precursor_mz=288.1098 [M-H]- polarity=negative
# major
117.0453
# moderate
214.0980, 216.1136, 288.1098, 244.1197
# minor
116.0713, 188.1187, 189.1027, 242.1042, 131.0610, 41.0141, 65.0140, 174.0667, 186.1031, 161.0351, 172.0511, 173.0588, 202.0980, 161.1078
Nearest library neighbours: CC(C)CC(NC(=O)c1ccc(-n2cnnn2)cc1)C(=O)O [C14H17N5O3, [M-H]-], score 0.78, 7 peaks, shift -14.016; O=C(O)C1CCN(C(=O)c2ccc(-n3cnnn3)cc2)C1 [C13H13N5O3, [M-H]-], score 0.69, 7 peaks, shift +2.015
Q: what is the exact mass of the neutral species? 289.1175
Give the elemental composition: C13H15N5O3
Proposed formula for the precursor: C13H14N5O3-
In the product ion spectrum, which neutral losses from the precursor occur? CO2 (carbon dioxide) to 244.1197
Deduced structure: CCCN(CC(=O)O)C(=O)c1ccc(-n2cnnn2)cc1
Instrument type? Orbitrap ID-X
Which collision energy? NCE 20%
